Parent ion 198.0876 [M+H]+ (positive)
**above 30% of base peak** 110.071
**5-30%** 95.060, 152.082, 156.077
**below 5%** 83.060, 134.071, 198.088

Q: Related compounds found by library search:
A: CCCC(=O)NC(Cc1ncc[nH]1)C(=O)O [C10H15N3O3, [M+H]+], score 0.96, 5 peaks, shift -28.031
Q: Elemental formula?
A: C8H11N3O3
Q: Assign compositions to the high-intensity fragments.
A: 156.077 C6H10N3O2+; 152.082 C7H10N3O+; 110.071 C5H8N3+
Q: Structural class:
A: Carboxylic acids and derivatives / Amino acids, peptides, and analogues
Q: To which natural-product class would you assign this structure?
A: Amino acids and Peptides > Small peptides > Dipeptides
Q: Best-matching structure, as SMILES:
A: CC(=O)NC(Cc1cnc[nH]1)C(=O)O
Q: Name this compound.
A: N-Acetyl-L-histidine
Q: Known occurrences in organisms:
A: Caenorhabditis elegans
Q: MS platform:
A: Orbitrap ID-X
Q: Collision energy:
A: 30% (normalized)
